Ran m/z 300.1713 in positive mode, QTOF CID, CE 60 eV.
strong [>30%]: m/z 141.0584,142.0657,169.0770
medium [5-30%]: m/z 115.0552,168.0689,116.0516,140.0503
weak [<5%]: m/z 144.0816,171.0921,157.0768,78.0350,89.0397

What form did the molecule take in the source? [M+H]+. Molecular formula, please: C17H21N3O2. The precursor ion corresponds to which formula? C17H22N3O2+. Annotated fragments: 171.0921 C11H11N2+; 169.0770 C11H9N2+; 168.0689 C11H8N2+; 140.0503 C10H6N+; 116.0516 C8H6N+. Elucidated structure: OCC1CN(Cc2ccc(-c3ccccn3)nc2)CCC1O.
